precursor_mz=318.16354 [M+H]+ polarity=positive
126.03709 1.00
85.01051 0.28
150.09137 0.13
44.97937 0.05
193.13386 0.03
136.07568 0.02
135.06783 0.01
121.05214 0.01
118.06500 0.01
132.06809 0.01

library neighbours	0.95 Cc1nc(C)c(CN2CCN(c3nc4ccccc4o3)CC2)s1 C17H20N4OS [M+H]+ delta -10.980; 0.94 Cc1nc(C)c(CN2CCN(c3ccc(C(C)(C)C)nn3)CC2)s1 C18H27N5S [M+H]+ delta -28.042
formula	C17H23N3OS
fragments	150.09137 C9H12NO+; 126.03709 C6H8NS+
smiles	C1CN(c2ccccc2OC)CCN1Cc1sc(C)nc1C
name	1-[(2,4-dimethyl-1,3-thiazol-5-yl)methyl]-4-(2-methoxyphenyl)piperazine
instrument	Orbitrap ID-X
collision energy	60% (normalized)
